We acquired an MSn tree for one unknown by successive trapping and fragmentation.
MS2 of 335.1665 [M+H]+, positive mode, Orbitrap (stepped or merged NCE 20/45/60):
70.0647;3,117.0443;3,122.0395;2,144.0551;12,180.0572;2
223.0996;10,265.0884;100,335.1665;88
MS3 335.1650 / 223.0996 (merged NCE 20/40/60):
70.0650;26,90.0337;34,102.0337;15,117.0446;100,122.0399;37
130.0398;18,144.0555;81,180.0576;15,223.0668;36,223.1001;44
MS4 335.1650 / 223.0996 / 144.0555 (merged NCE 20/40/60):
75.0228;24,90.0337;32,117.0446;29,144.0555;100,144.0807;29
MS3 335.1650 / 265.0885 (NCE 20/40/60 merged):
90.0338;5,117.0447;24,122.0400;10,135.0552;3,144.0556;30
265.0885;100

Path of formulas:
C20H20FN4+, minus C5H10 gives C15H10FN4+
FORMULA: C20H19FN4
SMILES: CCCCCn1c(-c2ccc(F)cc2)nc2nc3ccccc3nc21
